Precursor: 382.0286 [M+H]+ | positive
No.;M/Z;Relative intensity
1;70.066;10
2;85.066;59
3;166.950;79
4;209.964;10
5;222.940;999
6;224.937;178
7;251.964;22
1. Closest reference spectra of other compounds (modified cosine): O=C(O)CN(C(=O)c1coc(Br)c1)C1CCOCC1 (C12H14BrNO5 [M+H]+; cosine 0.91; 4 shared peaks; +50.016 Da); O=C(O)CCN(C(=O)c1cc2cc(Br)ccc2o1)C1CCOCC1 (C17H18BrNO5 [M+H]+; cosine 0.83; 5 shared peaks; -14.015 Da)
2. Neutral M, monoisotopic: 381.0212
3. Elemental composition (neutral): C16H16BrNO5
4. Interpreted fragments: 222.940 C9H4BrO2+; 166.950 C7H4Br+; 85.066 C5H9O+
5. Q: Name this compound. 2-[1-(5-bromo-1-benzofuran-2-yl)-N-(oxan-4-yl)formamido]acetic acid
6. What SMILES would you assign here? O=C(O)CN(C(=O)c1cc2cc(Br)ccc2o1)C1CCOCC1
7. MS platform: Bruker timsTOF Pro 2
8. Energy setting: 40 eV
9. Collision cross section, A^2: 179.6
